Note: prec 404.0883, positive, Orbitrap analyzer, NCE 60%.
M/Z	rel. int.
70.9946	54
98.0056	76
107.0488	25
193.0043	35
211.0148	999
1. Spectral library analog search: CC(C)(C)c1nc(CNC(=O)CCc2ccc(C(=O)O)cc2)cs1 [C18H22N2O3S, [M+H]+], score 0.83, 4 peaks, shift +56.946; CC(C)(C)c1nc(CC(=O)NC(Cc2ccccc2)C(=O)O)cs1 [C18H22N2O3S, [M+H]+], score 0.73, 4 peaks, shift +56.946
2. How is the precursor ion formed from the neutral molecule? [M+H]+
3. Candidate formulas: C16H16F3N3O4S (-0.8 ppm), C9H22ClF3N5O3PS (-2.8 ppm), C14H22Cl2F2N3O2P (+3.8 ppm), C19H10FN7O3 (-4.7 ppm); 102 CHNOPSFCl formulas within 5 ppm
4. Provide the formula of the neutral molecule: C16H16F3N3O4S
5. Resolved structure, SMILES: COC(=O)C(NC(=O)COc1ccccc1)(Nc1nc(C)cs1)C(F)(F)F
